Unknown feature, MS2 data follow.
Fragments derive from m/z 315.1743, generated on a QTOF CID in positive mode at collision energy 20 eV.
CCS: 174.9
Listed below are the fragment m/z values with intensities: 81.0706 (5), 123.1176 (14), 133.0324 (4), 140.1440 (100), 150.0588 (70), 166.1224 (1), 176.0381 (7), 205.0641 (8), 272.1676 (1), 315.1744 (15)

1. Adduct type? [M+H]+
2. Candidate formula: C15H26N2O3S
3. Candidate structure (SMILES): O=C(NCC1CCCS1(=O)=O)NC1CC1C1CCCCC1
4. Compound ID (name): 3-(2-cyclohexylcyclopropyl)-1-[(1,1-dioxo-1lambda6-thiolan-2-yl)methyl]urea
